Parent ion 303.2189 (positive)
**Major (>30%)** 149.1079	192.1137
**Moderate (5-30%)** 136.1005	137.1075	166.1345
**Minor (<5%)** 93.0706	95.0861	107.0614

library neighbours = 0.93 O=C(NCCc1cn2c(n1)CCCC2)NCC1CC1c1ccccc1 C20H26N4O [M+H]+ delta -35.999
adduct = [M+H]+
candidate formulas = C15H31N2O2P (-2.3 ppm), C16H31ClN2O (-2.9 ppm), C17H26N4O (+3.2 ppm), C17H34S2 (+4.7 ppm), C16H30O5 (+7.6 ppm); 9 CHNOPSFCl formulas within 10 ppm
formula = C17H26N4O
precursor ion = C17H27N4O+
fragments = 192.1137 C10H14N3O+, 166.1345 C9H16N3+, 149.1079 C9H13N2+, 137.1075 C8H13N2+, 136.1005 C8H12N2+
rdbe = 7
smiles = O=C(NCCc1cn2c(n1)CCCC2)NC(C1CC1)C1CC1
instrument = Bruker timsTOF Pro 2
collision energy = 40 eV
ccs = 177.5
